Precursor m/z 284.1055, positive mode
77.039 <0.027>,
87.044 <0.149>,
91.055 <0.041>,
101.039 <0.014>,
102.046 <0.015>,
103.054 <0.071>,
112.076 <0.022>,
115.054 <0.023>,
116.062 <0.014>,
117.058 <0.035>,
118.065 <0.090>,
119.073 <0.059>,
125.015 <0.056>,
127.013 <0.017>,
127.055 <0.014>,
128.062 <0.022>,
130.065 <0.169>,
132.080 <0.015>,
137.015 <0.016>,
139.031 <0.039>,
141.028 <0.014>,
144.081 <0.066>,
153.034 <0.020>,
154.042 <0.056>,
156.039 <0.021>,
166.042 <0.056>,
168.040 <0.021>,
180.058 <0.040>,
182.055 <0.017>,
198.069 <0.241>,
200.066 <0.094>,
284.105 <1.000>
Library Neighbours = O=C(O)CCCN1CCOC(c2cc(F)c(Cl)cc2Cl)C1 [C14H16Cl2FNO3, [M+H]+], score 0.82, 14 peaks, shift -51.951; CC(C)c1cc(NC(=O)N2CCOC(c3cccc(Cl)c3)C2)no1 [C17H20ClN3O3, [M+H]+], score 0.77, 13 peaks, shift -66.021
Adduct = [M+H]+
Candidate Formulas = C14H18ClNO3 (+2.5 ppm), C9H18FN3O4S (-7.0 ppm), C7H15ClFN7O2 (+7.9 ppm), C15H13N3O3 (+8.9 ppm), C8H16F2N5O2P (-9.7 ppm); 31 CHNOPSFCl formulas within 10 ppm
Formula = C14H18ClNO3
Precursor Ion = C14H19ClNO3+
Fragments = 198.069 C10H13ClNO+; 130.065 C9H8N+; 87.044 C4H7O2+
Diagnostic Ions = 125.015 = chlorobenzyl; 91.055 = benzyl/tropylium
Smiles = O=C(O)CCCN1CCOC(c2ccccc2Cl)C1
Instrument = Bruker timsTOF Pro 2
Collision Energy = stepped 20/40/60 eV
Ccs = 161.8
